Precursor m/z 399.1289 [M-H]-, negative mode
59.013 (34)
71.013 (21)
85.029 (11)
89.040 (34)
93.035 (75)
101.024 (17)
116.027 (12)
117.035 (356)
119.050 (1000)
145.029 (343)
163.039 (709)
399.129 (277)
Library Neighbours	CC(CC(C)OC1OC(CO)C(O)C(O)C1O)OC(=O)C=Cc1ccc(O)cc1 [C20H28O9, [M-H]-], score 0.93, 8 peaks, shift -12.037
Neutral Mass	400.1369
Formula	C18H24O10
Fragments	163.039 C9H7O3-; 145.029 C9H5O2-; 119.050 C8H7O-; 117.035 C8H5O-; 93.035 C6H5O-
Groups	ester, phenol, alcohol, glycoside, benzene ring
Smiles	O=C(C=Cc1ccc(O)cc1)OCC(O)COC1OC(CO)C(O)C(O)C1O
Name	Regaloside A
Main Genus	Lilium
Instrument	Orbitrap ID-X, MSn scans merged into one pseudo-MS2
Collision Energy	stepped or merged NCE 20/30/40/60
